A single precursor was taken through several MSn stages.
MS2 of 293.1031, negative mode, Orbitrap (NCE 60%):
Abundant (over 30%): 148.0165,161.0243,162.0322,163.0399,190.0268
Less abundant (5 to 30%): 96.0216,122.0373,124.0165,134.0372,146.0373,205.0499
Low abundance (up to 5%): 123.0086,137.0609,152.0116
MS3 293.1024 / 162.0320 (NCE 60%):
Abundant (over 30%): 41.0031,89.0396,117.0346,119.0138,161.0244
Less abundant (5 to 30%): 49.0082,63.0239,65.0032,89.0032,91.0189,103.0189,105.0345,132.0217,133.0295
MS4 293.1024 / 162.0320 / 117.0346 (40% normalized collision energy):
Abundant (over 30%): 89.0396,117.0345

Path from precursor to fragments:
C15H17O6-, minus C6H11O3 gives C9H6O3-, minus CHO2 gives C8H5O-
- Ionization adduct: [M-H]-
- What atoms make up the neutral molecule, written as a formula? C15H18O6
- Name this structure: 3-(2,4-dihydroxypentyl)-8-hydroxy-6-methoxyisochromen-1-one
- Structure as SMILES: COc1cc(O)c2c(=O)oc(CC(O)CC(C)O)cc2c1
